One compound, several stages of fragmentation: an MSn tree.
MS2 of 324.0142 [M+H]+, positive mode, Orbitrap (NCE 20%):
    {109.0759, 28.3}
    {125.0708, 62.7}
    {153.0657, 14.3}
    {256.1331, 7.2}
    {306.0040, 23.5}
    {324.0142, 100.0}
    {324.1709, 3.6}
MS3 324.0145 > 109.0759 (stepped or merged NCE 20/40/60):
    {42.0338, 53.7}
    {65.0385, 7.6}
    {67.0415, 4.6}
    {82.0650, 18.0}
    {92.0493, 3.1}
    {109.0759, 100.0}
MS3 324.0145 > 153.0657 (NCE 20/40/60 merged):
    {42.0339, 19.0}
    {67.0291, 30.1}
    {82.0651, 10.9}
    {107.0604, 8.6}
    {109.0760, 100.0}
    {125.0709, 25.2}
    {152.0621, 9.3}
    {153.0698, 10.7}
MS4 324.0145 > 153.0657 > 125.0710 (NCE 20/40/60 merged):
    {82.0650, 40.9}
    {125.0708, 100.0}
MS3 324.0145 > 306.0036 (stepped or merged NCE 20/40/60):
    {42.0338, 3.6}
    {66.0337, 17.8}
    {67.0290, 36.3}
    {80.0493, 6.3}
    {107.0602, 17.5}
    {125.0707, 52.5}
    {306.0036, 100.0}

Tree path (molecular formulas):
C13H12BrFN3O+ -(C7H3BrFNO)-> C6H9N2+
C13H12BrFN3O+ -(H2O)-> C13H10BrFN3+
What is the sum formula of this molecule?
C13H11BrFN3O
Q: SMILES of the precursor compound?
Cc1cc(C)nc(C(=O)Nc2ccc(Br)cc2F)n1
